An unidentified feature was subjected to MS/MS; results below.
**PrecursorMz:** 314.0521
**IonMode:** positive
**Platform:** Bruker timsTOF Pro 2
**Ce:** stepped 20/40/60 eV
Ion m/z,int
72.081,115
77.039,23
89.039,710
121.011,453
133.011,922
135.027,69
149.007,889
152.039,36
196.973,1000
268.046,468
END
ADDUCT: [M+H]+
FORMULA: C13H15NO4S2
SMILES: CCCN(CC(=O)O)S(=O)(=O)c1csc2ccccc12
